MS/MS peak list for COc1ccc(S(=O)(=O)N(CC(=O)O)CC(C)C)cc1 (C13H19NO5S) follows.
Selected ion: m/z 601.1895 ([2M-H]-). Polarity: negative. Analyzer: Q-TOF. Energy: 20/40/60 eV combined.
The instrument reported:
LARGE, > 30 % | 171.0117 [C7H7O3S-], 300.0906 [C13H18NO5S-]
MEDIUM, 5–30 % | 107.0485 [C7H7O-], 107.0576
CCS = 229.3
